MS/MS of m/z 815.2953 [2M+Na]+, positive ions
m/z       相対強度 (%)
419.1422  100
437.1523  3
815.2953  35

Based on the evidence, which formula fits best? C17H19F3N6O2. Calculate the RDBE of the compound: 10. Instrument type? Bruker timsTOF Pro 2. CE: 20 eV. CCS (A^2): 255.0.
